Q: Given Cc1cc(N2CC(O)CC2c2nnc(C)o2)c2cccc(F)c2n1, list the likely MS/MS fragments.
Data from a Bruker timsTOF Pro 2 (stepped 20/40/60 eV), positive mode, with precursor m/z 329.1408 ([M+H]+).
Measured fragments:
high (above 30% of base peak): 329.142. mid (5-30%): 161.064; 175.078; 176.081; 188.083; 189.083; 201.083; 203.062; 215.098; 219.094; 227.099; 245.109. low (below 5%): 177.083; 200.081; 207.093; 217.113.
